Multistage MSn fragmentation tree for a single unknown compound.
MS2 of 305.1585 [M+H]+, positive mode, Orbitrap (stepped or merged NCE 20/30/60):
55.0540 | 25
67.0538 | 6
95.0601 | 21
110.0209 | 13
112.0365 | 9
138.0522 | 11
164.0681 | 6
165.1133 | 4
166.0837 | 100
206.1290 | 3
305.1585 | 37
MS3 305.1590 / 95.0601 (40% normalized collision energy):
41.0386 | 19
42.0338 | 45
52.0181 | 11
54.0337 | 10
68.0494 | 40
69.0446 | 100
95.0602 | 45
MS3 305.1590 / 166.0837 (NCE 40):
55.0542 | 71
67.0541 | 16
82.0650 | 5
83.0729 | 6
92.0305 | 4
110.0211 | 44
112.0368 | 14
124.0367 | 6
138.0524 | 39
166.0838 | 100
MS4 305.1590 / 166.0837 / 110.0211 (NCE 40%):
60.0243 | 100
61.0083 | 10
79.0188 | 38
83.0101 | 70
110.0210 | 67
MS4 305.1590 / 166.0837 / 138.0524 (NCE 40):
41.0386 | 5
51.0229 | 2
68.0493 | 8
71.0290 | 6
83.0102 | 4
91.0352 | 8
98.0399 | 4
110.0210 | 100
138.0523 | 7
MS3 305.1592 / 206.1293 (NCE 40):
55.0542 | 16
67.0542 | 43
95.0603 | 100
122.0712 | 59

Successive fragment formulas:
C13H20F3N4O+, minus C8H13F3N2O gives C5H7N2+
C13H20F3N4O+, minus C6H9N3O gives C7H11F3N+, minus C4H8 gives C3H3F3N+
C13H20F3N4O+, minus C6H9N3O gives C7H11F3N+, minus C2H4 gives C5H7F3N+
C13H20F3N4O+, minus C2H4F3N gives C11H16N3O+
formula	C13H19F3N4O
smiles	CC(C(=O)NC1CCN(CC(F)(F)F)CC1)n1cccn1
